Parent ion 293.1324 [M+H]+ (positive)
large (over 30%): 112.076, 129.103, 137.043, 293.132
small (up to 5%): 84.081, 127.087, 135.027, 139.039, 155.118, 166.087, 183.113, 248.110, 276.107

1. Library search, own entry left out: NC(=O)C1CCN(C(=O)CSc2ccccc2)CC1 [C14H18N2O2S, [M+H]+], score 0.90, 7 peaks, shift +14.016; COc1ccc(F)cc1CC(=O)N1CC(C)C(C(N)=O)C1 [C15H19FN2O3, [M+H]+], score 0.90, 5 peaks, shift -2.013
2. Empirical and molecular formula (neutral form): C15H20N2O2S
3. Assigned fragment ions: 276.107 C15H18NO2S+, 137.043 C8H9S+, 129.103 C6H13N2O+, 112.076 C6H10NO+
4. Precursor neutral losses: H3N (ammonia) to 276.107
5. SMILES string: CC(Sc1ccccc1)C(=O)N1CCC(C(N)=O)CC1
6. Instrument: Bruker timsTOF Pro 2
7. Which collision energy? 20 eV
8. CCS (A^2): 163.7
